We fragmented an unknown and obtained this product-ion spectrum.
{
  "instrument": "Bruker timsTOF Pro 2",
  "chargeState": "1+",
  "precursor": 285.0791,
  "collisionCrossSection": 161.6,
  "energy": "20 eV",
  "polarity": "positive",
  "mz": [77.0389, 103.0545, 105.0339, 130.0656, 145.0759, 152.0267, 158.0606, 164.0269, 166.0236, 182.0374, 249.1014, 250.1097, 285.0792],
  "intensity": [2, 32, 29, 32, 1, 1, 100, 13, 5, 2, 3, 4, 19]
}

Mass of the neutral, [M+H]+ basis: 285.0791 - 1.0073 = 284.0718 Da
Only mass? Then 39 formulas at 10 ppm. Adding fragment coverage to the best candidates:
C16H13ClN2O +0.6 ppm, 98%
C11H10F2N4O3 -1.0 ppm, 97%
C6H11ClF2N8O +2.1 ppm, 100%
C13H14ClFN2O2 -3.4 ppm, 98%
C9H10ClFN8 +6.1 ppm, 98%
Candidates C16H13ClN2O and C6H11ClF2N8O explain the spectrum equally; C16H13ClN2O is correct (+0.6 ppm, RDBE 11).
Main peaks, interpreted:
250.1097 C16H14N2O+, loss of a chlorine radical (Cl)
249.1014 C16H13N2O+, loss of hydrogen chloride (ClH)
158.0606 C10H8NO+, loss of C6H6ClN
130.0656 C9H8N+, loss of C7H6ClNO
Output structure Clc1ccccc1NCc1coc(-c2ccccc2)n1, formula C16H13ClN2O.
